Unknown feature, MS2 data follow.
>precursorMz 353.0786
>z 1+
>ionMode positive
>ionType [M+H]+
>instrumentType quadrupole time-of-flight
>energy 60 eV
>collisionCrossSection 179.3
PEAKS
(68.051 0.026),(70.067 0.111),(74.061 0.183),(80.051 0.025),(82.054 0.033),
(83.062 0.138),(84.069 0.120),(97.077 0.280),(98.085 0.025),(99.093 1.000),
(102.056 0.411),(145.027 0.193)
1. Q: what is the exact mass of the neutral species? 352.0705
2. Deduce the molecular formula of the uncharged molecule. C13H15F3N2O4S
3. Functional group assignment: carboxylic acid; tertiary amine; sulfonamide; benzene ring; piperazine; trifluoromethyl
4. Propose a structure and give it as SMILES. O=C(O)CN1CCN(S(=O)(=O)c2ccc(C(F)(F)F)cc2)CC1
